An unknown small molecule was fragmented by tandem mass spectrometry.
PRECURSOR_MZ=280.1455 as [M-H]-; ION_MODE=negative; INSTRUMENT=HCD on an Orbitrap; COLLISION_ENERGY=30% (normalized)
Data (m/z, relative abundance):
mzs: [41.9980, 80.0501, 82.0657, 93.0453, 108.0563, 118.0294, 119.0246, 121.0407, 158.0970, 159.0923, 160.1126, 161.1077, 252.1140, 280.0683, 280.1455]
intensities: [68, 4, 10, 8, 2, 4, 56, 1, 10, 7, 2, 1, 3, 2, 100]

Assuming [M-H]-, subtracting the adduct gives 280.1455 + 1.0073 = 281.1528 Da for the neutral.
The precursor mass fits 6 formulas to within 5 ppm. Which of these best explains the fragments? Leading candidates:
C17H19N3O -0.1 ppm, 100%
C7H17F2N9O +1.3 ppm, 65%
C9H23N5O3S +2.2 ppm, 46%
C14H20FN3O2 -4.2 ppm, 100%
Tie-break: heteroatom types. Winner C17H19N3O (-0.1 ppm, RDBE 10); runner-up C14H20FN3O2 needs more element kinds.
Interpretation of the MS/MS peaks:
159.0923 C10H11N2-, loss of C7H7NO
158.0970 C11H12N-, loss of C6H6N2O
119.0246 C6H3N2O-, loss of C11H15N
93.0453 C5H5N2-, loss of C12H13NO
82.0657 C5H8N-, loss of C12H10N2O
80.0501 C5H6N-, loss of C12H12N2O
41.9980 CNO-, loss of C16H18N2; cyanate
The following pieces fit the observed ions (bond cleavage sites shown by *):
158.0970 *N1CCCCC1c1ccccc1
119.0246 *C(=O)Nc1ccncc1
93.0453 *Nc1ccncc1
82.0657 *C1CCCCN1*
The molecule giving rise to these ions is O=C(Nc1ccncc1)N1CCCCC1c1ccccc1 (C17H19N3O).
